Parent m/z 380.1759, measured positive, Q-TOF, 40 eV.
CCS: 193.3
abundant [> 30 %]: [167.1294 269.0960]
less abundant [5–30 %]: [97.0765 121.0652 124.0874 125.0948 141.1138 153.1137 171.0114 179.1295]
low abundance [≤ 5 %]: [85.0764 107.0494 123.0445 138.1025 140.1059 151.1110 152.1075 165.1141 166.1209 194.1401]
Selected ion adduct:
[M+H]+
State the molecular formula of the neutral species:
C17H25N5O3S
Groups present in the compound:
methoxy, tertiary amine, sulfonamide, benzene ring, piperazine
Output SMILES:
COc1ccc(S(=O)(=O)N2CCN(Cc3n[nH]c(C(C)C)n3)CC2)cc1
